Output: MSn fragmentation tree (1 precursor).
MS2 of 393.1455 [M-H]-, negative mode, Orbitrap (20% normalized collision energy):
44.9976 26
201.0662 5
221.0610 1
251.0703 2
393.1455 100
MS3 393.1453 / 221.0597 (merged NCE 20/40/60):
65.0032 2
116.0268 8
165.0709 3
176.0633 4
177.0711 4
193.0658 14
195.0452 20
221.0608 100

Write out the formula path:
C22H21N2O5-, minus C7H12N2O3 gives C15H9O2-
- MolecularFormula: C22H22N2O5
- Putative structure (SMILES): CN(C)CCN1C(=O)C(=O)C(=C(O)c2ccccc2)C1c1ccc2c(c1)OCO2
